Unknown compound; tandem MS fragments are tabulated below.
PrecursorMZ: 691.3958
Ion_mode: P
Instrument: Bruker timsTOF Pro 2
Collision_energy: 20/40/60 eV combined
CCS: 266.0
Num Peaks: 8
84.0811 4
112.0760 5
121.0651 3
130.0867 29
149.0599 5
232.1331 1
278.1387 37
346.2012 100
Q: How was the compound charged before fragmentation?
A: [2M+H]+
Q: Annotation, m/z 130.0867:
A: C6H12NO2+
Q: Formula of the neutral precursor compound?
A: C20H27NO4
Q: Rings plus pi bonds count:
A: 8
Q: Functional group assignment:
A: carboxylic acid; amide; benzene ring; pyrrolidine
Q: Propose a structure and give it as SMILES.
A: CC1(C(=O)O)CCN(C(=O)CCc2cccc(OC3CCCC3)c2)C1
